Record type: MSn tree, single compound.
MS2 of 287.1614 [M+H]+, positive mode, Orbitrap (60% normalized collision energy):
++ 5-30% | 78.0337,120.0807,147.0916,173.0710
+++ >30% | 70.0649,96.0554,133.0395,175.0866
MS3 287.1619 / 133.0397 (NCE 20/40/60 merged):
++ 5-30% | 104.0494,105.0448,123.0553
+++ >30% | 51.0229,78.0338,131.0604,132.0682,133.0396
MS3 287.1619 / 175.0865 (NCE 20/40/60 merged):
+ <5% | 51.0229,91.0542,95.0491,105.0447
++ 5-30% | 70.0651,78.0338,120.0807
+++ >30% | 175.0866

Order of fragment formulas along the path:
C14H19N6O+, minus C7H14N4 gives C7H5N2O+
C14H19N6O+, minus C4H8N4 gives C10H11N2O+
Question: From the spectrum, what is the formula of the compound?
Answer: C14H18N6O
Question: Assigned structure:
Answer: Cn1ncc(CNC(=O)c2ccc(N3CCCC3)nc2)n1
